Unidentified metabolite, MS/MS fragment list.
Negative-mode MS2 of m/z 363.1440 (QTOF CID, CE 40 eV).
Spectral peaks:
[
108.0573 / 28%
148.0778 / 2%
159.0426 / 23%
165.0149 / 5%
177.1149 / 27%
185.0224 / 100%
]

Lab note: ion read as [M-H]-, so M = 363.1440 + 1.0073 = 364.1513 Da.
formula_candidates=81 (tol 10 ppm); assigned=C18H19F3N4O; error=+0.5 ppm; rdbe=10
Fragment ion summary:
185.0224 C9H4F3O-, loss of C9H14N4
177.1149 C9H13N4-, loss of C9H5F3O
159.0426 C8H6F3-, loss of C10H12N4O
108.0573 C5H6N3-, loss of C13H12F3NO
The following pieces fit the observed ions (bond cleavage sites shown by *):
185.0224 *C(=O)Cc1cccc(C(F)(F)F)c1
177.1149 *N1CCN(c2ccnc(C)n2)CC1
159.0426 *Cc1cccc(C(F)(F)F)c1
108.0573 *N(*)c1ccnc(C)n1
Confirmed: n1ccc(N2CCN(C(=O)Cc3cccc(C(F)(F)F)c3)CC2)nc1C (C18H19F3N4O).
